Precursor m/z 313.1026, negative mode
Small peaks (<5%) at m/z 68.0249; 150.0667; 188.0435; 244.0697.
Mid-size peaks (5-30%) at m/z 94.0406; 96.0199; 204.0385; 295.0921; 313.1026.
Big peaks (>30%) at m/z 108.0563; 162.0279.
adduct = [M-H]-
formula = C12H13F3N6O
precursor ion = C12H12F3N6O-
fragments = 204.0385 C7H5F3N3O-, 162.0279 C5H3F3N3-, 108.0563 C5H6N3-
smiles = FC(F)(F)c1ccnc(NCC2CCC(c3ncn[nH]3)O2)n1
instrument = Orbitrap ID-X
collision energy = 30% (normalized)
